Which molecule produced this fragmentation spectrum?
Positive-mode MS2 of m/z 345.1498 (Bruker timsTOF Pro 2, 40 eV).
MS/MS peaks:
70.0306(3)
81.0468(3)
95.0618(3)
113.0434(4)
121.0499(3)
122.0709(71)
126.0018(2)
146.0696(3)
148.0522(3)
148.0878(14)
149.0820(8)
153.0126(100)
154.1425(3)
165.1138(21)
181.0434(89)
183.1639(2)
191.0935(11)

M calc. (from [M+H]+): 345.1498 - 1.0073 = 344.1425 Da
Accurate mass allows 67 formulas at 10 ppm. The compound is C16H20N6OS (+1.7 ppm, 10 rings plus double bonds).
What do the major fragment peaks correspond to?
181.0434 C8H9N2OS+, loss of C8H12N4
165.1138 C8H13N4+, loss of C8H8N2OS
153.0126 C6H5N2OS+, loss of C10H16N4
148.0878 C8H10N3+, loss of C8H11N3OS
122.0709 C6H8N3+, loss of C10H13N3OS
Annotated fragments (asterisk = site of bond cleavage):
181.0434 *C(=O)Nc1nc(C2CCC2)cs1
165.1138 *N1CCN(c2ncccn2)CC1
148.0878 *CCN(CC*)c1ncccn1
Conclusion: N-(4-cyclobutyl-1,3-thiazol-2-yl)-4-(pyrimidin-2-yl)piperazine-1-carboxamide, C16H20N6OS, O=C(Nc1nc(C2CCC2)cs1)N1CCN(c2ncccn2)CC1.
